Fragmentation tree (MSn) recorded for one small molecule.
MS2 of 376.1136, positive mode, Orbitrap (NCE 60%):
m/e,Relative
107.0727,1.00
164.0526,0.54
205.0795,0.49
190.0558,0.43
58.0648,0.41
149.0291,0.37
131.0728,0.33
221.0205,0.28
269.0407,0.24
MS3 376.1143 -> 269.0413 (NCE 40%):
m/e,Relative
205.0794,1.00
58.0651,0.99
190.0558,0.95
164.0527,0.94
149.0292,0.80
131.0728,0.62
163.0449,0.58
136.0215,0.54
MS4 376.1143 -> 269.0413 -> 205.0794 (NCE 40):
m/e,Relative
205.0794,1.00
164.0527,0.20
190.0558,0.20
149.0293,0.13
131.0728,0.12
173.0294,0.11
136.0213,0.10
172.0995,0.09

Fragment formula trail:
C18H22N3O2S2+ -(C7H9N)-> C11H13N2O2S2+ -(O2S)-> C11H13N2S+
ADDUCT	[M+H]+
FORMULA	C18H21N3O2S2
SMILES	Cc1cccc(NS(=O)(=O)c2c(C)sc(C)c2-c2n[nH]c(C)c2C)c1
NAME	4-(3,4-DIMETHYL-1H-PYRAZOL-5-YL)-2,5-DIMETHYL-N-(3-METHYLPHENYL)THIOPHENE-3-SULFONAMIDE
